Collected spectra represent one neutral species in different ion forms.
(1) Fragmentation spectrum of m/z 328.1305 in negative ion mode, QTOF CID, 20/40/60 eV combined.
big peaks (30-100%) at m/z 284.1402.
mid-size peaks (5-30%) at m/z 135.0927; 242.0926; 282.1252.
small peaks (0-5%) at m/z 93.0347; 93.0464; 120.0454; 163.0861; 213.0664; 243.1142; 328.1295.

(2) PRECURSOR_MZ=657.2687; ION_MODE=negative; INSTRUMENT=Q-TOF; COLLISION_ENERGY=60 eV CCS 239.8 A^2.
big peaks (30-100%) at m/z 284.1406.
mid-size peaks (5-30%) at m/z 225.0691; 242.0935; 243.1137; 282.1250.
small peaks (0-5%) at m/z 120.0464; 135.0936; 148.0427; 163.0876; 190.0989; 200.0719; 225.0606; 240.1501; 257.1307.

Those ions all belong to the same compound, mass 329.1378 from 328.1305 as [M-H]-; 329.1380 from 657.2687 as [2M-H]-.
formula: C17H19N3O4
fragments: from the [2M-H]- precursor, 284.1406 C16H18N3O2-; 282.1250 C16H16N3O2-; 242.0935 C13H12N3O2-; 135.0936 C8H11N2-; 120.0464 C7H6NO-
name: 5-{6-[(propan-2-yl)amino]pyridine-3-carbonyl}-4H,5H,6H,7H-furo[3,2-c]pyridine-4-carboxylic acid
smiles: CC(C)Nc1ccc(C(=O)N2CCc3occc3C2C(=O)O)cn1
